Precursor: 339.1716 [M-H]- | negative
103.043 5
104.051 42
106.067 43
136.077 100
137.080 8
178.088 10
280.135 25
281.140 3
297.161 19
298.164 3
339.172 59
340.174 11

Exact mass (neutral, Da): 340.1787. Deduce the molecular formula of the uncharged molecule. C20H24N2O3. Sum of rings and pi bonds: 10. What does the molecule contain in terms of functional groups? amide, methoxy, benzene ring. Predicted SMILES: COCc1ccc(NC(=O)CC(NC(C)=O)c2ccc(C)cc2)cc1. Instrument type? Bruker timsTOF Pro 2. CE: 20/40/60 eV combined. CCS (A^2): 192.9.
